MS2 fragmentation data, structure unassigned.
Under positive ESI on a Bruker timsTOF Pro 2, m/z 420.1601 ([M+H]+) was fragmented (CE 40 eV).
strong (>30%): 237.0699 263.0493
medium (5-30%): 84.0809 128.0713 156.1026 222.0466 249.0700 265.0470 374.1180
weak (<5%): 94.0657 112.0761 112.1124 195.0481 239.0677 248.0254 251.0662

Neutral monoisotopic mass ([M+H]+): 420.1601 - 1.0073 = 419.1528 Da
A 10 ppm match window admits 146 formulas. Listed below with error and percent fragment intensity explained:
C13H25N9O3S2 +1.5 ppm, 63%
C28H21NO3 +1.6 ppm, 92%
C20H25N3O5S +3.2 ppm, 97%
Selected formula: C20H25N3O5S (error +3.2 ppm, RDBE 10).
Explained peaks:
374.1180 C18H20N3O4S+, loss of ethanol (C2H6O)
156.1026 C8H14NO2+, loss of C12H12N2O3S
128.0713 C6H10NO2+, loss of C14H16N2O3S
112.1124 C7H14N+, loss of C13H12N2O5S
84.0809 C5H10N+, loss of C15H16N2O5S; tetrahydropyridinium (piperidine type)
Thus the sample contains ethyl 3-{[4-(2,4-dimethoxyphenyl)-1,3-thiazol-2-yl]carbamoyl}piperidine-1-carboxylate (C20H25N3O5S), drawn as CCOC(=O)N1CCCC(C(=O)Nc2nc(-c3ccc(OC)cc3OC)cs2)C1.
